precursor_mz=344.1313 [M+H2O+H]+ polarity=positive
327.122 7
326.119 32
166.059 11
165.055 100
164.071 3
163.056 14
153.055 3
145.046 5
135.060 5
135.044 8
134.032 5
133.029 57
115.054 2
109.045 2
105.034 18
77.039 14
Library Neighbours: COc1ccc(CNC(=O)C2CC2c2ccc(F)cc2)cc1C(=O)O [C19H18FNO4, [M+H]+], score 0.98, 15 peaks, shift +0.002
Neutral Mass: 325.1148
Formula: C16H20FNO3S
Fragments: 326.119 C16H21FNO3S+; 165.055 C9H9O3+; 163.056 C10H8FO+; 105.034 C7H5O+; 77.039 C6H5+
Diagnostic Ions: 109.045 = fluorobenzyl; 77.039 = phenyl
Smiles: N(CC1CCOC1c1ccc(F)cc1)C(=O)C1(O)CCSC1
Instrument: Bruker timsTOF Pro 2
Collision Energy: stepped 20/40/60 eV
Ccs: 187.2
